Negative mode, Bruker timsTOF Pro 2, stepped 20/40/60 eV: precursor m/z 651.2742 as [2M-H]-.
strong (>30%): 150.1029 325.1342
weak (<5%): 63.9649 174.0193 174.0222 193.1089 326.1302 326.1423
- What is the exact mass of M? 326.1413
- Which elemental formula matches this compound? C14H22N4O3S
- Name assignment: 1-(6-tert-butylpyridazin-3-yl)-3-(3-methyl-1,1-dioxo-1lambda6-thiolan-3-yl)urea
- Structure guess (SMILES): C1(C)(NC(=O)Nc2ccc(C(C)(C)C)nn2)CCS(=O)(=O)C1
